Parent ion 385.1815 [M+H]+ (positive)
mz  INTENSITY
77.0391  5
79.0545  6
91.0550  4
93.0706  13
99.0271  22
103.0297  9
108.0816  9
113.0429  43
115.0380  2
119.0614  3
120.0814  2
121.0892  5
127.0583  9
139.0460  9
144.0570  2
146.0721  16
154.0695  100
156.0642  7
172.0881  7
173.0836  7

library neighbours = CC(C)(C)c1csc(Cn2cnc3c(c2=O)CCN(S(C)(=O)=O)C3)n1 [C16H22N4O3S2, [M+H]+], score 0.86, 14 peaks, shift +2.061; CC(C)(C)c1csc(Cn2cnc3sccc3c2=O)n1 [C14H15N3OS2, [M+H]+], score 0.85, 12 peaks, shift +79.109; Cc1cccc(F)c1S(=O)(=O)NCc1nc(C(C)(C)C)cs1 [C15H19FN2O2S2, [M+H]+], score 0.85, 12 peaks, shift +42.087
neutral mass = 384.1732
formula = C19H24N6OS
fragments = 154.0695 C8H12NS+, 146.0721 C8H8N3+, 103.0297 C6H3N2+
smiles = CC(C)(C)c1csc(CNC(=O)N2CCN(c3ccc(C#N)cn3)CC2)n1
name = N-[(4-tert-butyl-1,3-thiazol-2-yl)methyl]-4-(5-cyanopyridin-2-yl)piperazine-1-carboxamide
instrument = Bruker timsTOF Pro 2
collision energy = 60 eV
ccs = 190.2
